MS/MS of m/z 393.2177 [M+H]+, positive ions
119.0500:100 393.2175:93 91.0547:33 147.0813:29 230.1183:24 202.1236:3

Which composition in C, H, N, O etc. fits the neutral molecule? C24H28N2O3. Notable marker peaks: 91.0547 = benzyl/tropylium. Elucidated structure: c12ccc(CCNC(=O)C3CCCN(C(=O)c4ccc(C)cc4)C3)cc1CCO2. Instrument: Bruker timsTOF Pro 2. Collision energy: stepped 20/40/60 eV. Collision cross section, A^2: 194.2.
